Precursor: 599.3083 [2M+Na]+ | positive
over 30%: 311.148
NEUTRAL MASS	288.1586
FORMULA	C15H20N4O2
INSTRUMENT	Bruker timsTOF Pro 2
COLLISION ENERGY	20/40/60 eV combined
CCS	246.3
